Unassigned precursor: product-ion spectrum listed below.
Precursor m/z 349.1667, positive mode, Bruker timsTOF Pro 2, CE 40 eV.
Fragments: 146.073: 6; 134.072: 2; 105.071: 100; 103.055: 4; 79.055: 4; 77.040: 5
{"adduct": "[M+H]+", "formula": "C20H20N4O2", "smiles": "Cc1ccc(CN2C(=O)CCC2C(=O)Nc2cccc3cn[nH]c23)cc1"}
